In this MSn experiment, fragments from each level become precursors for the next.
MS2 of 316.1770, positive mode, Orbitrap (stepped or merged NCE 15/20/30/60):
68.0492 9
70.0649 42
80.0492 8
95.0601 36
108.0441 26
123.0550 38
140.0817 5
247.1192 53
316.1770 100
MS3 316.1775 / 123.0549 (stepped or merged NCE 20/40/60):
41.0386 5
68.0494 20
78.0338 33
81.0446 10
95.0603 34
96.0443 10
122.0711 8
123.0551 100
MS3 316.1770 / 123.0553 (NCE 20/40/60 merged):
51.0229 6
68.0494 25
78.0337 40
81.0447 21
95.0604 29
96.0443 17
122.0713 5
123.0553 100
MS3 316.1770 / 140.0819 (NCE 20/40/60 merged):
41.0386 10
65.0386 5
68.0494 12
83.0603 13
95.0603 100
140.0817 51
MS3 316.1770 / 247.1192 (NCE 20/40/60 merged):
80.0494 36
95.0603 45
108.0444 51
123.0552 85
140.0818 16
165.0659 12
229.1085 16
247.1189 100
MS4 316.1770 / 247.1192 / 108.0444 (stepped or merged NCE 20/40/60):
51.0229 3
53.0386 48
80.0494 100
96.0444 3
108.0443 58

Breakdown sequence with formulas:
C16H22N5O2+, minus C10H15N3O gives C6H7N2O+
C16H22N5O2+, minus C10H15N3O gives C6H7N2O+
C16H22N5O2+, minus C10H12N2O gives C6H10N3O+
C16H22N5O2+, minus C4H7N gives C12H15N4O2+, minus C6H9N3O gives C6H6NO+
Ionization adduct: [M+H]+
Suggest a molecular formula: C16H21N5O2
Give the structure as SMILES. Cc1cnn(CC(=O)NCc2ccncc2OC2CCNC2)c1
Putative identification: 2-(4-methyl-1H-pyrazol-1-yl)-N-({3-[(3S)-pyrrolidin-3-yloxy]pyridin-4-yl}methyl)acetamide
